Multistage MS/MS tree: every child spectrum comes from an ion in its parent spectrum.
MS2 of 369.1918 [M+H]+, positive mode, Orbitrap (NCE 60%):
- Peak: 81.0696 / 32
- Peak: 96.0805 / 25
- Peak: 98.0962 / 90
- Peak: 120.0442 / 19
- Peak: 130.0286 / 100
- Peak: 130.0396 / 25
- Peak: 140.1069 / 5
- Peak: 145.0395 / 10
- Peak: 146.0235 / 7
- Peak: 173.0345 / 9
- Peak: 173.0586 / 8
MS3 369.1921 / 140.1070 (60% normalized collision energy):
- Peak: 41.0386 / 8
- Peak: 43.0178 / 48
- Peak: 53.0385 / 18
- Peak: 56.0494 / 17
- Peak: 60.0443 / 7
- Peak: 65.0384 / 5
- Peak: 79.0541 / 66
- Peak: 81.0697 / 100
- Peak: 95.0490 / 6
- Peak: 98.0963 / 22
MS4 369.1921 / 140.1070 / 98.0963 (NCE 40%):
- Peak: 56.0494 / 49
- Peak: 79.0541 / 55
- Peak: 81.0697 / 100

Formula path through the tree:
C20H25N4O3+, minus C12H11N3O2 gives C8H14NO+, minus C2H2O gives C6H12N+
FORMULA	C20H24N4O3
SMILES	CC(=O)NC(c1nc(-c2ccc(C(=O)NC3CC3)cc2)no1)C1CCCC1
